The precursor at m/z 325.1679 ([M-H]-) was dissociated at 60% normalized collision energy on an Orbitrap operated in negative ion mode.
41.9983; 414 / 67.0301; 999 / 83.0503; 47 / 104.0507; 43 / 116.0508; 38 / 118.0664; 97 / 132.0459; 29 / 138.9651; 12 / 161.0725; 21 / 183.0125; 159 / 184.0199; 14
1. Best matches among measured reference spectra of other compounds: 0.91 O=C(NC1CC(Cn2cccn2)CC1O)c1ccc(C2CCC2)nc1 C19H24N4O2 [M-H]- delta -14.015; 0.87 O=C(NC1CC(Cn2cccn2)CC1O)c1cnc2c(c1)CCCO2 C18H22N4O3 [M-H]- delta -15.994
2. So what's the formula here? C18H22N4O2
3. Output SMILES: O=C(NC1CC(Cn2cccn2)CC1O)c1ccnc2c1CCC2
